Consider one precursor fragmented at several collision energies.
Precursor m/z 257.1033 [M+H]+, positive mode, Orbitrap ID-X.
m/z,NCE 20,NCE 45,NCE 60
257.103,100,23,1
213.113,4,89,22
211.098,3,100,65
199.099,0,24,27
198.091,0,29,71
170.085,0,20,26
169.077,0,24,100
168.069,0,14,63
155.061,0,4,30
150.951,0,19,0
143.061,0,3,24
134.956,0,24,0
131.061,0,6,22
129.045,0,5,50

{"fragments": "213.113 C12H13N4+, 211.098 C12H11N4+, 199.099 C11H11N4+, 143.061 C9H7N2+, 131.061 C8H7N2+, 129.045 C8H5N2+", "formula": "C13H12N4O2", "smiles": "Cn1ccc(-c2nc3ccccc3n2CC(=O)O)n1"}
